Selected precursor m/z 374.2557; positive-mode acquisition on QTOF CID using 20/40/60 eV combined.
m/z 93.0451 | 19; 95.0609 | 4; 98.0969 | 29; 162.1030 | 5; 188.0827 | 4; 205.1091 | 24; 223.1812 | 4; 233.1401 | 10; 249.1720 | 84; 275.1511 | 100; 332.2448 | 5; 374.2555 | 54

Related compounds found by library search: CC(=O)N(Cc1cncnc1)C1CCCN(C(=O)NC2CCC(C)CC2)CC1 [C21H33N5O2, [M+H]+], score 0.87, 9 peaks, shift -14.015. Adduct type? [M+H]+. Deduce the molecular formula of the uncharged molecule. C20H31N5O2. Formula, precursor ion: C20H32N5O2+. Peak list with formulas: 275.1511 C14H19N4O2+; 249.1720 C13H21N4O+; 98.0969 C6H12N+. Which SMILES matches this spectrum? C1CCN(C(=O)NCC2CCCC2)CCC1N(Cc1cncnc1)C(C)=O.
